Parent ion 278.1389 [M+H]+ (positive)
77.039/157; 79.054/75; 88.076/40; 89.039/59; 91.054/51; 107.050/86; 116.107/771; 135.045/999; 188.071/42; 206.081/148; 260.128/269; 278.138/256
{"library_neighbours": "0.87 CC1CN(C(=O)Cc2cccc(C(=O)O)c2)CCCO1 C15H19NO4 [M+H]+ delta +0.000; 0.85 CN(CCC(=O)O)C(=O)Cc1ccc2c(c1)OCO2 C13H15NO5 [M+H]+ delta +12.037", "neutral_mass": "277.1314", "candidate_formulas": "C15H19NO4 (+0.8 ppm), C8H19N7O2S (-1.7 ppm), C16H20FNS (+5.7 ppm), C6H18F3N7S (+7.1 ppm), C13H18F3NO2 (+9.6 ppm); 15 CHNOPSFCl formulas within 10 ppm", "formula": "C15H19NO4", "fragments": "260.128 C15H18NO3+; 206.081 C11H12NO3+; 135.045 C8H7O2+; 116.107 C6H14NO+; 77.039 C6H5+", "groups": "carboxylic acid; amide; benzene ring", "name": "3-[2-(5-methyl-1,4-oxazepan-4-yl)-2-oxoethyl]benzoic acid", "smiles": "CC1CCOCCN1C(=O)Cc1cccc(C(=O)O)c1", "instrument": "Bruker timsTOF Pro 2", "collision_energy": "stepped 20/40/60 eV", "ccs": "165.0"}
